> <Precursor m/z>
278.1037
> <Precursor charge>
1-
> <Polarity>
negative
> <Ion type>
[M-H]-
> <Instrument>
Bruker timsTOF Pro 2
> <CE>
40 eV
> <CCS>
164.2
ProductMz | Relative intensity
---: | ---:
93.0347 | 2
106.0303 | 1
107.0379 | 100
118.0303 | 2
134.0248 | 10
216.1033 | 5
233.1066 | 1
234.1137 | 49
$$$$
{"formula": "C14H17NO5", "smiles": "O=C(CCC1CCCO1)Nc1ccc(O)c(C(=O)O)c1"}
